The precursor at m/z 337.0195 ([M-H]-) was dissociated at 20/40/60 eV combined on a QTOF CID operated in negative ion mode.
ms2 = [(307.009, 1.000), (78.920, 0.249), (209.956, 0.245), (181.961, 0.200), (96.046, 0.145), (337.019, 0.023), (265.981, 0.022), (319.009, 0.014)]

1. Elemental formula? C14H15BrN2O3
2. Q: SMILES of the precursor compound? Cc1nc(C)c(C(=O)NC(CO)c2ccc(Br)cc2)o1
3. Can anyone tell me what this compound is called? N-[1-(4-bromophenyl)-2-hydroxyethyl]-2,4-dimethyl-1,3-oxazole-5-carboxamide
